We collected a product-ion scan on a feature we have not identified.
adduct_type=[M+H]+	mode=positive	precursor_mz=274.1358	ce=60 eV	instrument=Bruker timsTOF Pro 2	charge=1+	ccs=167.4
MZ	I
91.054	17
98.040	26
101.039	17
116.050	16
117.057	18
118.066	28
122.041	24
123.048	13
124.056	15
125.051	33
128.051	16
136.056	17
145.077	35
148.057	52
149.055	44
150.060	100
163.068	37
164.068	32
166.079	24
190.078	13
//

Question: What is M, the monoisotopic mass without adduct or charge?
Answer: 273.1277
Question: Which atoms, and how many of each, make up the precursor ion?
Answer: C15H17FN3O+
Question: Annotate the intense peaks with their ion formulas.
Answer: 190.078 C10H9FN3+; 148.057 C9H7FN+; 136.056 C8H7FN+; 124.056 C7H7FN+; 123.048 C7H6FN+; 122.041 C7H5FN+
Question: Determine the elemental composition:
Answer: C15H16FN3O
Question: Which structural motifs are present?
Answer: amide, benzene ring, pyrazole, aryl fluoride
Question: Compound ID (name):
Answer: N-[4-(3,5-dimethyl-1H-pyrazol-1-yl)-3-fluorophenyl]cyclopropanecarboxamide
Question: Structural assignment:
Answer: Cc1cc(C)n(-c2ccc(NC(=O)C3CC3)cc2F)n1
